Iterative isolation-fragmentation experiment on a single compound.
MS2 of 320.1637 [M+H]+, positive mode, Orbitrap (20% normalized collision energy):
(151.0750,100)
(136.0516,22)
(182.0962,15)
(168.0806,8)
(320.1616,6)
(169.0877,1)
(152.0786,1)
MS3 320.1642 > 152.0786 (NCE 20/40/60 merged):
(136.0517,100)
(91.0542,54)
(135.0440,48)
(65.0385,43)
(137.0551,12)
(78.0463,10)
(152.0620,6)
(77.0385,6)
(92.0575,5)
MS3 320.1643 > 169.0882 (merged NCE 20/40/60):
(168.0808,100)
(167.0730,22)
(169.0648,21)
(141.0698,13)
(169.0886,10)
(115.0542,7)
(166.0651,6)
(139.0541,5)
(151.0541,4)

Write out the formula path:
C21H22NO2+ -(C9H11O2)-> C12H11N+
Which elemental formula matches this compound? C21H21NO2
Structure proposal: COc1cccc(CNc2ccc3c4c(cccc24)CC3)c1OC
